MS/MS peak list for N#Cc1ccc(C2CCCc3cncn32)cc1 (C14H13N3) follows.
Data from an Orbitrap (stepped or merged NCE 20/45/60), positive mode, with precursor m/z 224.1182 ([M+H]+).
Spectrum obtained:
m/z	224.1185	82.0523	81.0445	116.0493	108.0680	54.0337	95.0601
INTENSITY	1.00	0.71	0.58	0.05	0.05	0.04	0.04
label	C14H14N3+	C4H6N2+	C4H5N2+	C8H6N+	C6H8N2+	-	C5H7N2+
